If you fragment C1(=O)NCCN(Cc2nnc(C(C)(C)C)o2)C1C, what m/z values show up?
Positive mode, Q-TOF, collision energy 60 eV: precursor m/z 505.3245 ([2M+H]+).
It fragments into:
BIG PEAKS, above 30% of base peak: m/z 99.0928 [C5H11N2+] / 127.0874 [C6H11N2O+]
MID-SIZE PEAKS, 5-30%: m/z 225.1717 [C11H21N4O+]
Collision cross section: 219.9
